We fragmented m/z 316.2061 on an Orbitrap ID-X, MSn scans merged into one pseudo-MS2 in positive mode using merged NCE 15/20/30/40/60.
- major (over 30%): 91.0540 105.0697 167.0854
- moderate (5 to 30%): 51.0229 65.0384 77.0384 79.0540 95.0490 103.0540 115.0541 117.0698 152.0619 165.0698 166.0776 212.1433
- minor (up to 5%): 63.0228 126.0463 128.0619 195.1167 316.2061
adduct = [M+H]+
neutral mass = 315.1987
precursor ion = C23H26N+
fragments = 167.0854 C13H11+, 105.0697 C8H9+, 91.0540 C7H7+
diagnostic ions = 91.0540 = benzyl/tropylium; 77.0384 = phenyl
formula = C23H25N
rdbe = 12
class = Diphenylmethanes
groups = secondary amine, benzene ring
smiles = CC(NCCC(c1ccccc1)c1ccccc1)c1ccccc1
name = fendiline
